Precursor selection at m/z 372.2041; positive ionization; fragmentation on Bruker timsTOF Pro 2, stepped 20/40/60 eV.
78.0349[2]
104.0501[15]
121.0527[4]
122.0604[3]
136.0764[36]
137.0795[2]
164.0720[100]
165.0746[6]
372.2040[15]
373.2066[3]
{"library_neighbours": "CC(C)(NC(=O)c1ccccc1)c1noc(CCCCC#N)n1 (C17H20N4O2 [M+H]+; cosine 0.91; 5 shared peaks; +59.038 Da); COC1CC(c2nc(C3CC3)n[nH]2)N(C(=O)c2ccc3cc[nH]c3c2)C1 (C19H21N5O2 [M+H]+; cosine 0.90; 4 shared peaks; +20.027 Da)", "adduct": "[M+H]+", "formula": "C19H25N5O3", "precursor_ion": "C19H26N5O3+", "smiles": "COc1cccc(CCC(=O)N2CCC(C3CC3)C2c2n[nH]c(=O)n2C)n1"}
